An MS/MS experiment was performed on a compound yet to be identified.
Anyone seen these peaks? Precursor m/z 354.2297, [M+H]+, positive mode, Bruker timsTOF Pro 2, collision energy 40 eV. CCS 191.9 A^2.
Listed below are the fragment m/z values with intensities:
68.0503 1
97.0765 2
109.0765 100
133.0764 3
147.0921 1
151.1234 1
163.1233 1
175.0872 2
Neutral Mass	353.2216
Fragments	133.0764 C8H9N2+; 109.0765 C6H9N2+
Formula	C20H27N5O
Smiles	Cc1nn(C)cc1CNC(=O)C1C2CCC1(c1ccnn1C1CCC1)C2
Name	1-(1-cyclobutyl-1H-pyrazol-5-yl)-N-[(1,3-dimethyl-1H-pyrazol-4-yl)methyl]bicyclo[2.1.1]hexane-5-carboxamide
